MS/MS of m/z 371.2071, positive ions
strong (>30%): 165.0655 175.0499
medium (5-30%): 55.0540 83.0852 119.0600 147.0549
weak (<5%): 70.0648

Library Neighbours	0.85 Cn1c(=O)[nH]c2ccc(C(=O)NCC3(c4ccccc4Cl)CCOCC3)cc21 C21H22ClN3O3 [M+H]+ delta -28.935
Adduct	[M+H]+
Candidate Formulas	C15H35ClN4S2 (+1.8 ppm), C20H26N4O3 (-1.8 ppm), C17H32F2O4S (+2.4 ppm), C15H29F3N4OS (-4.3 ppm), C17H27FN4O4 (-4.9 ppm); 29 CHNOPSFCl formulas within 5 ppm
Formula	C20H26N4O3
Precursor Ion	C20H27N4O3+
Smiles	Cn1c(=O)[nH]c2ccc(C(=O)NC3CCN(C(=O)C4CCCCC4)C3)cc21
Instrument	Orbitrap ID-X
Collision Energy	NCE 60%
